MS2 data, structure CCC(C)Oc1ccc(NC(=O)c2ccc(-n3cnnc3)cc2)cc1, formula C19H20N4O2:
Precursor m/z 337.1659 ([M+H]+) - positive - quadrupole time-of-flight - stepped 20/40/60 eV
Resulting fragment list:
76.0316 3 "C6H4+"; 104.0262 4; 109.0527 2
118.0504 3; 145.0641 84 "C10H9O+"; 172.0514 9 "C9H6N3O+"
183.0689 2; 280.0964 4 "C15H12N4O2+"; 281.1044 54 "C15H13N4O2+"
337.1670 100 "C19H21N4O2+"
